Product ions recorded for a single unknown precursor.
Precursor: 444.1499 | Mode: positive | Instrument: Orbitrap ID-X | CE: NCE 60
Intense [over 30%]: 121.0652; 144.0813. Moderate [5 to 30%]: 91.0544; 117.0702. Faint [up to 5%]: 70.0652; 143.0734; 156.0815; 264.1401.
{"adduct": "[M+H]+", "formula": "C24H21N5O2S", "name": "3-[2-(1H-INDOL-3-YL)ETHYL]-2-[(3-METHOXYBENZYL)SULFANYL]-4(3H)-PTERIDINONE", "smiles": "COc1cccc(CSc2nc3nccnc3c(=O)n2CCc2c[nH]c3ccccc23)c1"}
